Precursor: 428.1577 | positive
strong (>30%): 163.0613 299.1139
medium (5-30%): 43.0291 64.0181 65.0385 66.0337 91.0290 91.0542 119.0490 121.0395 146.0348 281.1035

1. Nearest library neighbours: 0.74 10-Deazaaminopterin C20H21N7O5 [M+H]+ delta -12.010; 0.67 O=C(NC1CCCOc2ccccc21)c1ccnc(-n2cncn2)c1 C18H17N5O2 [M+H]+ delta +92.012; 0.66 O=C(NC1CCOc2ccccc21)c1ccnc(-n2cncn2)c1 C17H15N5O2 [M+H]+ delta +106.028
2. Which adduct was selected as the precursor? [M+H]+
3. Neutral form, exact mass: 427.1492
4. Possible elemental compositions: C16H20F3N9S (-2.4 ppm), C20H21N5O6 (+2.9 ppm), C11H23F5N7O3P (-3.7 ppm); 89 CHNOPSFCl formulas within 5 ppm
5. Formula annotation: C20H21N5O6
6. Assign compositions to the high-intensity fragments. 281.1035 C15H13N4O2+, 163.0613 C7H7N4O+, 146.0348 C7H4N3O+, 121.0395 C6H5N2O+, 66.0337 C4H4N+
7. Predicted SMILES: NC1=NC(=O)C2C(CCc3ccc(C(=O)NC(CCC(=O)O)C(=O)O)cc3)=CN=C2N1
8. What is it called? Pemetrexed (disodium hemipenta
9. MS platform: Orbitrap ID-X, MSn scans merged into one pseudo-MS2
10. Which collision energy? NCE 20/30/40/60 merged
